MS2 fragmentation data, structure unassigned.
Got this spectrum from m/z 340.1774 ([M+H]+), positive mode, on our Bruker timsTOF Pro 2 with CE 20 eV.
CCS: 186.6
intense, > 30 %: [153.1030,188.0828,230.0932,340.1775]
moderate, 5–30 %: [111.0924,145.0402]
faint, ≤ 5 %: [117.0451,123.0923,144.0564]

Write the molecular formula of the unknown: C18H21N5O2
Best-matching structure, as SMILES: N1(C(=O)c2ccc(C#N)c(C)n2)CCOCC1c1c(C)nn(C)c1C
Identify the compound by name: 2-methyl-6-[3-(1,3,5-trimethyl-1H-pyrazol-4-yl)morpholine-4-carbonyl]pyridine-3-carbonitrile
